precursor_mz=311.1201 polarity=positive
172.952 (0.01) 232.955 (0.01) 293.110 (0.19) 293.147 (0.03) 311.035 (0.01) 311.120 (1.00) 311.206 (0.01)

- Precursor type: [M+H]+
- Candidate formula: C15H16F2N2O3
- Molecular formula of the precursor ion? C15H17F2N2O3+
- Connectivity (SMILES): CCCNc1c(F)cc2c(=O)c(C(=O)O)cn(CC)c2c1F
- Instrument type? Orbitrap ID-X
- CE: 20% (normalized)
